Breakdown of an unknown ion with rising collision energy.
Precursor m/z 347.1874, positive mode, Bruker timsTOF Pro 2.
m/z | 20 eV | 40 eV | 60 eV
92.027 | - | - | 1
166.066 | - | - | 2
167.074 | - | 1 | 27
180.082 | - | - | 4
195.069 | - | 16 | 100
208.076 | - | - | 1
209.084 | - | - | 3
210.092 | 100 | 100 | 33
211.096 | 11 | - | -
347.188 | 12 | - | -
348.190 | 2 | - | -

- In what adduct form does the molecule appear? [M+H]+
- Which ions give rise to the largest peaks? 210.092 C14H12NO+, 167.074 C12H9N+
- Molecular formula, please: C21H22N4O
- Structure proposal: CN(c1ccccc1)c1ccccc1C(=O)NC1CCc2[nH]ncc2C1
